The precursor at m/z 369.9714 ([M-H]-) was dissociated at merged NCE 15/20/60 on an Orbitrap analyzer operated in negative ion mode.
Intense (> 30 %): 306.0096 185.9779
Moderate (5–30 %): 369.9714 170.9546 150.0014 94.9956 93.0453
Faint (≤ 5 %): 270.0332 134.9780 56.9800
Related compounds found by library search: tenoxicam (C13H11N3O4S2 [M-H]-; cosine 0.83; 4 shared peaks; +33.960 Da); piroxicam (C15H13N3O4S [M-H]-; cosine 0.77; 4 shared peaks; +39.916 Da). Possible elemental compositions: C9H3ClF5N7S (+2.0 ppm), C12H12Cl2FNO5S (-2.8 ppm), C13H10ClN3O4S2 (-3.9 ppm); 67 CHNOPSFCl formulas within 5 ppm. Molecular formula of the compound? C13H10ClN3O4S2. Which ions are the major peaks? 306.0096 C13H9ClN3O2S-, 185.9779 C7H5ClNOS-, 150.0014 C7H4NOS-. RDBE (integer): 10. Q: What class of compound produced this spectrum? Amino acids, peptides, and analogues. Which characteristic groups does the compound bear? amide; sulfonamide; pyridine; thiophene; aryl chloride. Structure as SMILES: CN1C(C(=O)Nc2ccccn2)=C(O)c2sc(Cl)cc2S1(=O)=O. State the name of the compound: Lornoxicam.
